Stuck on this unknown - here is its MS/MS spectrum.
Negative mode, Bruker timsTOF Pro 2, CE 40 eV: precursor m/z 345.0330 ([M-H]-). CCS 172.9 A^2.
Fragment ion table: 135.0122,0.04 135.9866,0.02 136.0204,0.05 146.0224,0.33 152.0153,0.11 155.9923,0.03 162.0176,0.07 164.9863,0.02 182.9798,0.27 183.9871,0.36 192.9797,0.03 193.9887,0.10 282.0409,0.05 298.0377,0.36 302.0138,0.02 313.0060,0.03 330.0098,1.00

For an [M-H]- ion, the uncharged species has mass 345.0330 + 1.0073 = 346.0403 Da.
Taking C14H10F4N2O2S from the 137 candidates at 10 ppm (+1.1 ppm error, RDBE 9).
Given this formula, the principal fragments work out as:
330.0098 C13H6F4N2O2S-, loss of a methyl radical (CH3)
282.0409 C13H6F4N2O-, loss of CH3OS
183.9871 C7H3FNO2S-, loss of C7H6F3N
182.9798 C7H2FNO2S-, loss of C7H7F3N
146.0224 C6H3F3N-, loss of C8H6FNO2S
136.0204 C7H3FNO-, loss of C7H6F3NOS
135.0122 C7H2FNO-, loss of C7H7F3NOS
Identified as CS(=O)c1ccc(NC(=O)c2ccc(C(F)(F)F)nc2)cc1F (molecular formula C14H10F4N2O2S).
